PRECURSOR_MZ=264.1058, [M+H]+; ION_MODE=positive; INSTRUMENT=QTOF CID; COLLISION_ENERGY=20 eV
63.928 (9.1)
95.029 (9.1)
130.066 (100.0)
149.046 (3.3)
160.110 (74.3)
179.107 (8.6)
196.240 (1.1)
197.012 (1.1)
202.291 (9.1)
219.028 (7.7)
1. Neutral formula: C14H17NO2S
2. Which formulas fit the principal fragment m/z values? 160.110 C11H14N+
3. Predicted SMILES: C1CC1S(=O)(=O)N1CC2(CCC2)c2ccccc21
4. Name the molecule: 1'-(cyclopropanesulfonyl)-1',2'-dihydrospiro[cyclobutane-1,3'-indole]
